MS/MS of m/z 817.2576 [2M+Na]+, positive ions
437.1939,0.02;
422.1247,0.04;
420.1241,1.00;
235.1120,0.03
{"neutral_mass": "397.1348", "formula": "C22H23NO4S", "fragments": "420.1241 C22H23NNaO4S+", "groups": "amide; sulfone; benzene ring; furan", "smiles": "Cc1ccc2occ(CC(=O)N(Cc3ccccc3)C3CCS(=O)(=O)C3)c2c1", "instrument": "Bruker timsTOF Pro 2", "collision_energy": "60 eV", "ccs": "269.1"}
